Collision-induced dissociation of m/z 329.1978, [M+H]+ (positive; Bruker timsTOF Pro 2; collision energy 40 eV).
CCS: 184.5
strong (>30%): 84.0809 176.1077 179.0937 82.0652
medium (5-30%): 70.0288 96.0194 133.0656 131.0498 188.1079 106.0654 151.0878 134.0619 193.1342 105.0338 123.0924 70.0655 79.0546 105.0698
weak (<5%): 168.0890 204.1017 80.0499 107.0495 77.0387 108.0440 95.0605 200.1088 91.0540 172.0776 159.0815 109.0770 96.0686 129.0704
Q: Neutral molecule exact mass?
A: 328.1899
Q: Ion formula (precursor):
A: C18H25N4O2+
Q: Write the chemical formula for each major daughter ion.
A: 179.0937 C8H11N4O+; 176.1077 C11H14NO+; 84.0809 C5H10N+; 82.0652 C5H8N+; 70.0288 C3H4NO+
Q: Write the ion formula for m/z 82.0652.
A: C5H8N+
Q: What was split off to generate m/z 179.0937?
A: C10H14O
Q: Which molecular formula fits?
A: C18H24N4O2
Q: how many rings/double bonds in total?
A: 9
Q: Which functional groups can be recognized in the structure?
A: amide, benzene ring, pyrrolidine
Q: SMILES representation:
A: CC(C)(C)n1cc(C(=O)N2CCCC2COc2ccccc2)nn1
